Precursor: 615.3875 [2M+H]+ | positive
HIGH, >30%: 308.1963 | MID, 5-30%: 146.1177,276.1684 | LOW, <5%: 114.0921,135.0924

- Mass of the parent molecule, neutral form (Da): 307.1896
- Neutral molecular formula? C16H25N3O3
- What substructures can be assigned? amide, methoxy, pyrrolidine, pyrazole
- Structure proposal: COCC1CC(OC)CN1C(=O)Cc1n[nH]c2c1CCCC2
- MS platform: Bruker timsTOF Pro 2
- CE: 20/40/60 eV combined
- Collision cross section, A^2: 254.2
